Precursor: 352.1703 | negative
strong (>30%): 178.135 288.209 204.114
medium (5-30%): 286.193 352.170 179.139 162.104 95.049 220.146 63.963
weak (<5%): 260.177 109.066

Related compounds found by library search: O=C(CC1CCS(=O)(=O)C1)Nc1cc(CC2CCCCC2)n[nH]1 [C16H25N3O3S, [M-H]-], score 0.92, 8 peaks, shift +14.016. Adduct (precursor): [M-H]-. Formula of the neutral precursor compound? C17H27N3O3S. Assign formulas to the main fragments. 288.209 C17H26N3O-, 286.193 C17H24N3O-, 220.146 C12H18N3O-, 204.114 C11H14N3O-, 178.135 C10H16N3-, 162.104 C9H12N3-, 95.049 C6H7O-, 63.963 O2S-. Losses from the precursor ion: O2S (sulfur dioxide) to 288.209. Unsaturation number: 6. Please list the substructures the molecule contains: amide; sulfone; pyrazole. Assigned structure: CC1(C)C(c2cc(NC(=O)CC3CCCS(=O)(=O)C3)[nH]n2)C1(C)C. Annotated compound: 2-(1,1-dioxo-1lambda6-thian-3-yl)-N-[3-(2,2,3,3-tetramethylcyclopropyl)-1H-pyrazol-5-yl]acetamide. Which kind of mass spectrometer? Bruker timsTOF Pro 2. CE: 40 eV. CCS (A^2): 197.0.
